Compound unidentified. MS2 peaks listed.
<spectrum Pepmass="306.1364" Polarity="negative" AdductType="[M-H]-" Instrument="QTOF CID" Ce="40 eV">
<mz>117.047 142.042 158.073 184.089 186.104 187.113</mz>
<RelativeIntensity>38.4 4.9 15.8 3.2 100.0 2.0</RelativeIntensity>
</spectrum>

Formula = C17H17N5O
Smiles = O=C(Nc1ccncc1)N1CCCC1c1nc2ccccc2[nH]1
Name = 2-(1H-1,3-benzodiazol-2-yl)-N-(pyridin-4-yl)pyrrolidine-1-carboxamide
